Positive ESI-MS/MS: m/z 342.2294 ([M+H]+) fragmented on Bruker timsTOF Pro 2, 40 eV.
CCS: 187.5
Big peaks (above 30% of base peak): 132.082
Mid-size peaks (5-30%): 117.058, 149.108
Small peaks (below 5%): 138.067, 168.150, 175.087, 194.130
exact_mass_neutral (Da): 341.2216
Identify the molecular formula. C19H27N5O
What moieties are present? urea, pyridine, pyrazole
Structure, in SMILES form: c1(NC(=O)NC2CCCc3cccnc32)cnn(CC(C)C)c1CC
